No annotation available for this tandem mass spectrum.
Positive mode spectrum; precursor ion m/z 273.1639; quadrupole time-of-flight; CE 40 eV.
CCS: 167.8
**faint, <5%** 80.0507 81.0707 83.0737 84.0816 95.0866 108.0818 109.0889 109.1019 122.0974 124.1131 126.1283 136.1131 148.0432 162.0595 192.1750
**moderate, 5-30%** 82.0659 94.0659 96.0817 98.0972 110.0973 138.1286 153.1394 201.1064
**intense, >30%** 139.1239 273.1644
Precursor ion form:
[M+H]+
Label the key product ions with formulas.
153.1394 C9H17N2+, 139.1239 C8H15N2+, 96.0817 C6H10N+
What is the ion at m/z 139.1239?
C8H15N2+
Formula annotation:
C13H24N2O2S
Structural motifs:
secondary amine; sulfonamide; piperidine; pyrrolidine
Give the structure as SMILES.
CC1CC2(CCNCC2)CN1S(=O)(=O)C1(C)CC1
